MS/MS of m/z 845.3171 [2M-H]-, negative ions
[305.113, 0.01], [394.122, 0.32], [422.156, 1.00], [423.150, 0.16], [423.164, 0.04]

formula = C23H25N3O3S
precursor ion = C46H49N6O6S2-
instrument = Bruker timsTOF Pro 2
collision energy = 60 eV
ccs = 285.2
